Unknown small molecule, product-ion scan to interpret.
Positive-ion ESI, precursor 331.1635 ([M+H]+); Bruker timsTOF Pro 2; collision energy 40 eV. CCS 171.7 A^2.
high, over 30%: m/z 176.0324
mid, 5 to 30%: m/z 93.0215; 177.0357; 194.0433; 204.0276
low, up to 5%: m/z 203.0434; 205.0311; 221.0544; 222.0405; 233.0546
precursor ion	C16H22F3N2O2+
formula	C16H21F3N2O2
rdbe	6
smiles	CC1CCCC(C)N(C(=O)c2cccc(OCC(F)(F)F)n2)C1
